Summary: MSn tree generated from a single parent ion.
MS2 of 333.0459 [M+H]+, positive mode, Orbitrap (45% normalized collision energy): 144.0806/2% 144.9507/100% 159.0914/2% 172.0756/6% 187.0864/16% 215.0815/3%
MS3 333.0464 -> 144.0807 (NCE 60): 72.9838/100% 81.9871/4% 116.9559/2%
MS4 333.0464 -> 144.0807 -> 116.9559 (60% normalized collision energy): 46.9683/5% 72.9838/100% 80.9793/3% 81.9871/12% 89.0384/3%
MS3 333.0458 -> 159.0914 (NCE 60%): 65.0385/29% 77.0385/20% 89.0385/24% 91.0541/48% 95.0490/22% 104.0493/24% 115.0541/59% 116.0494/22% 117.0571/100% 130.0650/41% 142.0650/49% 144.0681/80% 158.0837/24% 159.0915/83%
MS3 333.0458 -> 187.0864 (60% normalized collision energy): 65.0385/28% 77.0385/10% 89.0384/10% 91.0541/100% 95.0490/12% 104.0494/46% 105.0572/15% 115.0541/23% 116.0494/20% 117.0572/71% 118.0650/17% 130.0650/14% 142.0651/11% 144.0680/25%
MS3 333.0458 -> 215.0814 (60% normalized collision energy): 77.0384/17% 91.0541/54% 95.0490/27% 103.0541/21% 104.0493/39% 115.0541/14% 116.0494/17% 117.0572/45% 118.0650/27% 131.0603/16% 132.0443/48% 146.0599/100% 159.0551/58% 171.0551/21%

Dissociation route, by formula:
C16H14ClN2O2S+ -(C6H4ClNO2S)-> C10H10N+
C16H14ClN2O2S+ -(C6H3ClO2S)-> C10H11N2+
C16H14ClN2O2S+ -(C5H3ClOS)-> C11H11N2O+
C16H14ClN2O2S+ -(C4H3ClS)-> C12H11N2O2+
Chemical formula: C16H13ClN2O2S
Enter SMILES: Cc1coc(-c2cc(NC(=O)c3ccc(Cl)s3)ccc2C)n1
